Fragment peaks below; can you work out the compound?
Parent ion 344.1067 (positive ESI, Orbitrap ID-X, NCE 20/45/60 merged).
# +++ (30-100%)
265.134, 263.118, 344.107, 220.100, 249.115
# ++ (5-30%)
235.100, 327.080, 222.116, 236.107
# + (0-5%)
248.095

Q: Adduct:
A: [M+H]+
Q: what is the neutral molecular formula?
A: C17H17N3O3S
Q: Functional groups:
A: methoxy, sulfonamide, benzene ring, pyridine
Q: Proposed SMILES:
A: COc1ccc2c(-c3ccc(CNS(N)(=O)=O)cc3)ccnc2c1
Q: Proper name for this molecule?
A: Enpp-1-IN-1
